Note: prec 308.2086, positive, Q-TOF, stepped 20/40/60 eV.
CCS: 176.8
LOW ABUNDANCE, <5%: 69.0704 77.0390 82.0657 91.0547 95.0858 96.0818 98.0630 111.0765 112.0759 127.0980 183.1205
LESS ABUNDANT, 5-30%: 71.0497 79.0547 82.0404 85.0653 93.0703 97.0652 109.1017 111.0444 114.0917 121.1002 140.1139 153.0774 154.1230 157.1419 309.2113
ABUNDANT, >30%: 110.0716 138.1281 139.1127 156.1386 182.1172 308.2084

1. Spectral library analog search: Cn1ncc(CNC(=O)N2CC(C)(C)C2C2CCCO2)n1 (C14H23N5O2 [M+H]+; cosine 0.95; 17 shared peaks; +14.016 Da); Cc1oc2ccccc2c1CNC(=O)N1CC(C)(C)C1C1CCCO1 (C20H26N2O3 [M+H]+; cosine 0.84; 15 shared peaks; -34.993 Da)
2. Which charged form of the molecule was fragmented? [M+H]+
3. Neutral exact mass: 307.2008
4. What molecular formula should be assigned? C15H25N5O2
5. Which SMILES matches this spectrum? CCn1ncc(CNC(=O)N2CC(C)(C)C2C2CCCO2)n1
